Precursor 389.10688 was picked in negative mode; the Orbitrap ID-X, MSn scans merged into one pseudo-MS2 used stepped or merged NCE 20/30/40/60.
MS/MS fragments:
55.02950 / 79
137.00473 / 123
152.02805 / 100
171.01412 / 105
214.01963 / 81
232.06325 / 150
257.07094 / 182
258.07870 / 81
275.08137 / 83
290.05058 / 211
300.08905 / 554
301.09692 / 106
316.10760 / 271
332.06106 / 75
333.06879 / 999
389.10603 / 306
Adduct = [M-H]-
Formula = C21H18N4O2S
Fragments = 232.06325 C15H8N2O-
Smiles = CNc1nc(C)c(-c2nc3ccccc3c(=O)n2-c2ccc(C(C)=O)cc2)s1
